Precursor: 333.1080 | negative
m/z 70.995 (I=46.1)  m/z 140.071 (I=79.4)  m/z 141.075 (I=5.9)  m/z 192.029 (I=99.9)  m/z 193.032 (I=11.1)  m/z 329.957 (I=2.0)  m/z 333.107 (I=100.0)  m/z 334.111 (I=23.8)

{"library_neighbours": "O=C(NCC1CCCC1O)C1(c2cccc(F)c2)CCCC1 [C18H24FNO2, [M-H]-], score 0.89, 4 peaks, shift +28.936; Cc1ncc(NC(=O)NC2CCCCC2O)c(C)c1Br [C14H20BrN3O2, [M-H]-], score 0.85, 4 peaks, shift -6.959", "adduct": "[M-H]-", "formula": "C17H19FN2O2S", "precursor_ion": "C17H18FN2O2S-", "fragments": "192.029 C10H7FNS-, 140.071 C7H10NO2-", "rdbe": "9", "smiles": "Cc1nc(-c2ccc(F)cc2)sc1C(=O)NC1(CO)CCCC1", "name": "2-(4-fluorophenyl)-N-[1-(hydroxymethyl)cyclopentyl]-4-methyl-1,3-thiazole-5-carboxamide", "instrument": "Bruker timsTOF Pro 2", "collision_energy": "20/40/60 eV combined", "ccs": "191.4"}
